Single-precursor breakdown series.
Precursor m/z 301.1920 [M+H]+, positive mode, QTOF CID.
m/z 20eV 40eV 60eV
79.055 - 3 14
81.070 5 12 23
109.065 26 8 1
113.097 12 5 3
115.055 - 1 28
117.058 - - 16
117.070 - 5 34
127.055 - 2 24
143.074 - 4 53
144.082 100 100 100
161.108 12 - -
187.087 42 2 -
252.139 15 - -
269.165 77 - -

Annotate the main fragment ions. 269.165 C17H21N2O+; 252.139 C17H18NO+; 187.087 C11H11N2O+; 161.108 C10H13N2+; 144.082 C10H10N+; 143.074 C10H9N+; 127.055 C10H7+; 117.058 C8H7N+. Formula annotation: C18H24N2O2. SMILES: c12ccccc1[nH]cc2CCNC(=O)C1(OC)CCCCC1.
